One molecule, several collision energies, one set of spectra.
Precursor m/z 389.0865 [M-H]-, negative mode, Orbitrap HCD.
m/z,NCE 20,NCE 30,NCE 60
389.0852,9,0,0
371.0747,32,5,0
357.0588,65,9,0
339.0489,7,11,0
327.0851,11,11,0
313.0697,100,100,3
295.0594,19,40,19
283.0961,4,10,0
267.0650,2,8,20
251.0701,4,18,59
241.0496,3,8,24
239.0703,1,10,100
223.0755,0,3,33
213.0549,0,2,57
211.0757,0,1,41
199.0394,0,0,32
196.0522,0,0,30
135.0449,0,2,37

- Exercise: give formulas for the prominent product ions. 371.0747 C19H15O8-, 357.0588 C18H13O8-, 339.0489 C18H11O7-, 327.0851 C18H15O6-, 313.0697 C17H13O6-, 295.0594 C17H11O5-, 283.0961 C17H15O4-, 267.0650 C16H11O4-
- Which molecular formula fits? C19H18O9
- Enter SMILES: COCc1c(O)c(C(=O)O)c(C)c2c1OC(=O)c1c(C)cc(O)c(CO)c1O2
